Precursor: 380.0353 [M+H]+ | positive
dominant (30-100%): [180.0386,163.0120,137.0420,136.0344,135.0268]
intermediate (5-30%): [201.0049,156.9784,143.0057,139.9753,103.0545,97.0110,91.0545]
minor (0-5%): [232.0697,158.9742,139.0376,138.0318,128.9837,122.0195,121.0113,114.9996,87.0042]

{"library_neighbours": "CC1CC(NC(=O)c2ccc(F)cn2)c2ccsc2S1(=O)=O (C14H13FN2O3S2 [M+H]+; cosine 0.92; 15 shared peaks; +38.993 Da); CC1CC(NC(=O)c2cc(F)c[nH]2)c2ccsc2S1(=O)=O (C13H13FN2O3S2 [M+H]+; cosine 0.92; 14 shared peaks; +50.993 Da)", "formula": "C13H12F3N3O3S2", "smiles": "CC1CC(NC(=O)c2cc(C(F)(F)F)n[nH]2)c2ccsc2S1(=O)=O", "instrument": "Bruker timsTOF Pro 2", "collision_energy": "20/40/60 eV combined", "ccs": "178.1"}
